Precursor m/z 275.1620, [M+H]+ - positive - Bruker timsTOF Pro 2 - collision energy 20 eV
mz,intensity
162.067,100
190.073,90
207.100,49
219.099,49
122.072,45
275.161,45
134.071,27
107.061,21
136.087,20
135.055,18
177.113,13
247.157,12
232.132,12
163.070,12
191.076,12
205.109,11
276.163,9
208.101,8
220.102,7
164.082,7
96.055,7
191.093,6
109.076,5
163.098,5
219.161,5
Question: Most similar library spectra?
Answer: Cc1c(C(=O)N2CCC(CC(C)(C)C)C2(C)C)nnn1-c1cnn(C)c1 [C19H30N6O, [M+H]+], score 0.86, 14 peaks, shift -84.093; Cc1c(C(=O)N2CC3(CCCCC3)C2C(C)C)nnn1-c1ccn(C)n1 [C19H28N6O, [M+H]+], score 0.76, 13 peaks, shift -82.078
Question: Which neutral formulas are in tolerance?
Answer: C15H21F3O (+1.0 ppm), C13H18N6O (+1.9 ppm), C12H22F4O2 (-3.2 ppm), C11H23N4O2P (-4.2 ppm); 14 CHNOPSFCl formulas within 10 ppm
Question: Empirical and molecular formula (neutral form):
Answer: C13H18N6O
Question: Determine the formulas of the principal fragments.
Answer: 207.100 C8H11N6O+, 190.073 C8H8N5O+, 162.067 C8H8N3O+
Question: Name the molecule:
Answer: N-[(1S)-2,2-dimethylcyclopropyl]-5-methyl-1-(1-methyl-1H-pyrazol-4-yl)-1H-1,2,3-triazole-4-carboxamide
Question: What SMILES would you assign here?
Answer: Cc1c(C(=O)NC2CC2(C)C)nnn1-c1cnn(C)c1
